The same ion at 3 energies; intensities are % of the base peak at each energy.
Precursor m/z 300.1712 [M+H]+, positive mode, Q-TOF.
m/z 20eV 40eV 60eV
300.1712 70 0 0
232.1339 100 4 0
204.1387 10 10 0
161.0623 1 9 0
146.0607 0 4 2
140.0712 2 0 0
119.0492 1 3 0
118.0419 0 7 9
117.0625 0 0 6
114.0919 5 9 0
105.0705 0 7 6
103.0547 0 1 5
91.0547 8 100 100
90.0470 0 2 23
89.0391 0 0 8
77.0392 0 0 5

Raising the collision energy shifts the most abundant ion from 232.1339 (C14H18NO2+) to 91.0547 (C7H7+).
- What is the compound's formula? C17H21N3O2
- Structure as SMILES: c1cn(Cc2ccc(C(=O)N3CCOCC(C)C3)cc2)cn1
